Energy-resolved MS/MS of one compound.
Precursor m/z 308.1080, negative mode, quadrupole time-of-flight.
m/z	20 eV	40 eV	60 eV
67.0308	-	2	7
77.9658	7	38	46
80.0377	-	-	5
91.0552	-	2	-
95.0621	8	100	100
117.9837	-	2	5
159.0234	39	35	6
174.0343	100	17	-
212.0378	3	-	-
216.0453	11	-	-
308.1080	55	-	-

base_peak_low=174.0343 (C5H8N3O2S-); base_peak_high=95.0621 (C5H7N2-)
Identify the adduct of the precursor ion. [M-H]-. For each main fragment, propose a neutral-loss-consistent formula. 216.0453 C7H10N3O3S-, 174.0343 C5H8N3O2S-, 159.0234 C5H7N2O2S-, 95.0621 C5H7N2-, 77.9658 NO2S-. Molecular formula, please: C14H19N3O3S. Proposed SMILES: CCn1cc(S(=O)(=O)NC(CO)Cc2ccccc2)cn1.
